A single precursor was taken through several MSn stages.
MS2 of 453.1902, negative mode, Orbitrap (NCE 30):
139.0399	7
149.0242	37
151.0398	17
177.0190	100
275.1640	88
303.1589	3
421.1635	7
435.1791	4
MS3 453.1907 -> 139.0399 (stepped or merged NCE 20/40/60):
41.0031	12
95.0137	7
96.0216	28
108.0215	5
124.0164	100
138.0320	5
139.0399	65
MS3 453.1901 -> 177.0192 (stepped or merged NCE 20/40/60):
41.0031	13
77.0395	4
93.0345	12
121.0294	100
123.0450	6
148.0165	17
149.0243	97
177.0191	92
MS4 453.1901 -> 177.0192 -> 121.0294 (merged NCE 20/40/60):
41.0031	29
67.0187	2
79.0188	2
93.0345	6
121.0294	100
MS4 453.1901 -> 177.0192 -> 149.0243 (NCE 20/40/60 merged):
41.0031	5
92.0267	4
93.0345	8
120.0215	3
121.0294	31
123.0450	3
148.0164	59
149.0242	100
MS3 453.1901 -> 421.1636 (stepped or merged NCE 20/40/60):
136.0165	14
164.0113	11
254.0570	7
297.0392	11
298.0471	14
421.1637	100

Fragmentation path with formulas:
C26H29O7- -(C19H22O4)-> C7H7O3-
C26H29O7- -(C17H24O3)-> C9H5O4- -(C2O2)-> C7H5O2-
C26H29O7- -(C17H24O3)-> C9H5O4- -(CO)-> C8H5O3-
C26H29O7- -(CH4O)-> C25H25O6-
Q: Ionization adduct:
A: [M-H]-
Q: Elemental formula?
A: C26H30O7
Q: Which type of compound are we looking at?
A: Phenylpropanoids and polyketides > Flavonoids > Flavans
Q: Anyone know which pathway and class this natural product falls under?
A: Shikimates and Phenylpropanoids; Flavonoids
Q: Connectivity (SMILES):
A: C=C(C)C(CC=C(C)C)Cc1c(O)cc(OC)c2c1OC(c1ccc(O)cc1O)C(O)C2=O
Q: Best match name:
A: Kushenol I
